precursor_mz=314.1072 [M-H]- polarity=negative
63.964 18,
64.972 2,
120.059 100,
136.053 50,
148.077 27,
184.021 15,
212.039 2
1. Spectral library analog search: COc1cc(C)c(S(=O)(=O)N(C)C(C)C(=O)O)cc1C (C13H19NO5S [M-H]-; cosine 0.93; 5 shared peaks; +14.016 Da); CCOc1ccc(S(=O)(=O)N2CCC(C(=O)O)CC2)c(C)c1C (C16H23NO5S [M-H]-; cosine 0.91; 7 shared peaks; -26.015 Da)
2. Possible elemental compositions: C14H21NO5S (+1.4 ppm), C14H19ClFN3O2 (-1.6 ppm), C17H18ClN3O (+2.0 ppm), C12H23F2NO2S2 (+2.1 ppm), C7H16ClF2N9O (+3.3 ppm); 43 CHNOPSFCl formulas within 10 ppm
3. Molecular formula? C14H21NO5S
4. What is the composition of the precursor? C14H20NO5S-
5. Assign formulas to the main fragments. 120.059 C8H8O-, 63.964 O2S-
6. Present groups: carboxylic acid; methoxy; sulfonamide; benzene ring
7. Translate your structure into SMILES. CCN(C(C)C(=O)O)S(=O)(=O)c1cc(C)c(OC)c(C)c1
8. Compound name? 2-(N-ethyl-4-methoxy-3,5-dimethylbenzenesulfonamido)propanoic acid
9. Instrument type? Bruker timsTOF Pro 2
10. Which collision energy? 60 eV
11. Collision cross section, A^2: 172.9
